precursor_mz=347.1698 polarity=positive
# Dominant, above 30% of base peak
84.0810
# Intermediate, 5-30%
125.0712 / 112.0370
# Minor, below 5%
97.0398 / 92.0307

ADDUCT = [M+H]+
NEUTRAL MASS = 346.1617
CANDIDATE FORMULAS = C15H21F3N4O2 (+2.5 ppm), C12H28ClFN4O2S (+5.7 ppm), C18H18N8 (-8.4 ppm); 57 CHNOPSFCl formulas within 10 ppm
FORMULA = C15H21F3N4O2
FRAGMENTS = 125.0712 C6H9N2O+; 112.0370 C3H5F3N+; 97.0398 C4H5N2O+; 92.0307 C3H4F2N+; 84.0810 C5H10N+
DIAGNOSTIC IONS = 84.0810 = tetrahydropyridinium (piperidine type)
NAME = 1-[2-(5-cyclobutyl-1,3,4-oxadiazol-2-yl)piperidin-1-yl]-2-[(2,2,2-trifluoroethyl)amino]ethan-1-one
SMILES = O=C(CNCC(F)(F)F)N1CCCCC1c1nnc(C2CCC2)o1
INSTRUMENT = Bruker timsTOF Pro 2
COLLISION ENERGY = 40 eV
CCS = 179.4
